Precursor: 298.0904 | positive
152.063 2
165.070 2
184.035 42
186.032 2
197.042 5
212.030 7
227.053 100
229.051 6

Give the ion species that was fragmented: [M+H-NH3]+
Composition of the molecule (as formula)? C17H18N2O2S
What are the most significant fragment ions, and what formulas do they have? 227.053 C14H11OS+; 212.030 C13H8OS+; 184.035 C12H8S+
Functional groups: amide; benzene ring
Compound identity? (2S)-2-{[4-methyl-2-(phenylsulfanyl)phenyl]formamido}propanamide
Inferred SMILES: Cc1ccc(C(=O)NC(C)C(N)=O)c(Sc2ccccc2)c1
Which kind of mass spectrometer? Bruker timsTOF Pro 2
Energy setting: stepped 20/40/60 eV
CCS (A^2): 165.4
